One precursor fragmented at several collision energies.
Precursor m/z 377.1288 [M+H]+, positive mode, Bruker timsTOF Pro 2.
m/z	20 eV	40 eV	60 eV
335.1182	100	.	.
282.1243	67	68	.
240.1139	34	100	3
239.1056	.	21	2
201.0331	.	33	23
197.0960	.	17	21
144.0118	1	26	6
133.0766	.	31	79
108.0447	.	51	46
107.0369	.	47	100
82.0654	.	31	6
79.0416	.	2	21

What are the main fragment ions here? 335.1182 C15H19N4O3S+; 282.1243 C16H16N3O2+; 240.1139 C14H14N3O+; 201.0331 C7H9N2O3S+; 144.0118 C5H6NO2S+; 133.0766 C8H9N2+; 108.0447 C6H6NO+; 82.0654 C5H8N+
What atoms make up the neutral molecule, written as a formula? C17H20N4O4S
Structure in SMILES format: CNS(=O)(=O)c1cc(C(=O)Nc2ccc3c(c2)CCN3C(C)=O)n(C)c1
What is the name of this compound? N-(1-acetyl-2,3-dihydro-1H-indol-5-yl)-1-methyl-4-(methylsulfamoyl)-1H-pyrrole-2-carboxamide
